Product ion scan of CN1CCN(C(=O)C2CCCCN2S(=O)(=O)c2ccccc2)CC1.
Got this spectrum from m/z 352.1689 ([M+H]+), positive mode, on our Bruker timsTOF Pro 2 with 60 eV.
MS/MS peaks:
(77.040 1.00) [C6H5+]; (141.001 0.16) [C6H5O2S+]; (224.075 0.07) [C11H14NO2S+]
